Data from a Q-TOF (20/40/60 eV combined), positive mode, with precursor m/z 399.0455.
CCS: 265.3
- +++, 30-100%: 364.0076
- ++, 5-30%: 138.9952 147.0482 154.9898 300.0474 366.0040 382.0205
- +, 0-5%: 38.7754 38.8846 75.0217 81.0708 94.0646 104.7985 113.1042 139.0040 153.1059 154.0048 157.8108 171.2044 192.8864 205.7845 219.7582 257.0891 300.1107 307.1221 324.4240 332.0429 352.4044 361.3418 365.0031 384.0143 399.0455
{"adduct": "[M+NH4]+", "neutral_mass": "381.0108", "neutral_losses": "H3N (ammonia from the adduct) to 382.0205", "formula": "C13H16ClNO6S2", "rdbe": "6", "smiles": "O=C(O)c1ccc(S(=O)(=O)NCC2CCCS(=O)(=O)C2)cc1Cl"}
